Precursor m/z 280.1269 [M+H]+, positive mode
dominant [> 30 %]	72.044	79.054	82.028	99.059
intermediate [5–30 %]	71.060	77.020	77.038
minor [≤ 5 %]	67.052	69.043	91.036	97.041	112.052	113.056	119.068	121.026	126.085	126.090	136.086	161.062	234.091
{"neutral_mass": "279.1195", "formula": "C11H16F3N3O2", "fragments": "99.059 C6H8F+; 82.028 C4H4NO+; 71.060 C3H7N2+; 69.043 C3H5N2+", "smiles": "CCC(C)C(NC(=O)Nc1conc1C)C(F)(F)F", "instrument": "Bruker timsTOF Pro 2", "collision_energy": "40 eV", "ccs": "166.5"}
